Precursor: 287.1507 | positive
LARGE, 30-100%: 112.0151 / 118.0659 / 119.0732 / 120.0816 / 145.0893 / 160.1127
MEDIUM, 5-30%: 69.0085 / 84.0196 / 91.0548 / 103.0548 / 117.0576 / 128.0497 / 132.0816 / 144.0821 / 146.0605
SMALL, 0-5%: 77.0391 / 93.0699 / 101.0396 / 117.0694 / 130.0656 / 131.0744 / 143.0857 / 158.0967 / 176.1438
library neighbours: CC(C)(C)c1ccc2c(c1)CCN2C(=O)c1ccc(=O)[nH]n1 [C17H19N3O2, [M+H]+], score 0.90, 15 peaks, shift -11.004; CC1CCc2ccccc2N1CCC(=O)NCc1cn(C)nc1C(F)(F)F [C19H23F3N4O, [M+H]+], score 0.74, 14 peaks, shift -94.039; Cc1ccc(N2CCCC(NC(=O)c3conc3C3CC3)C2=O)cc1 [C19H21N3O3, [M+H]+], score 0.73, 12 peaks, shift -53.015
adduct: [M+H]+
formula: C15H18N4O2
fragments: 160.1127 C11H14N+, 145.0893 C10H11N+, 120.0816 C8H10N+, 118.0659 C8H8N+, 112.0151 C3H2N3O2+
rdbe: 9
smiles: n1c(C(=O)N2CCc3cc(C(C)(C)C)ccc32)[nH][nH]c1=O
instrument: Bruker timsTOF Pro 2
collision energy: 60 eV
ccs: 171.8
